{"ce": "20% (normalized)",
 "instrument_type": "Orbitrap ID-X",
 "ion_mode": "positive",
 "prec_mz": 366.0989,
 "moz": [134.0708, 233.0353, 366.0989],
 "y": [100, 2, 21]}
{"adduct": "[M+H]+", "neutral_mass": "365.0922", "candidate_formulas": "C16H14F3N5S (-1.6 ppm), C14H21Cl2N3O4 (+2.0 ppm), C18H12FN5O3 (-2.2 ppm), C16H11F4N5O (+4.5 ppm); 58 CHNOPSFCl formulas within 5 ppm", "formula": "C16H14F3N5S", "precursor_ion": "C16H15F3N5S+", "fragments": "134.0708 C7H8N3+", "smiles": "CN(c1nc2c(C(F)(F)F)cccc2s1)C1CN(c2cnccn2)C1"}
